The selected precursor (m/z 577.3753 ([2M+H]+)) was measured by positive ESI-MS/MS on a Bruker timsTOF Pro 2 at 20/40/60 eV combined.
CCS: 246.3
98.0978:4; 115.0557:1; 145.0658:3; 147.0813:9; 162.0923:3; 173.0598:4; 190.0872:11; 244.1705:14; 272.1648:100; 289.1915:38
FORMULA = C17H24N2O2
SMILES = COc1cccc2c1CCC2(N)C(=O)NC1CCCCC1
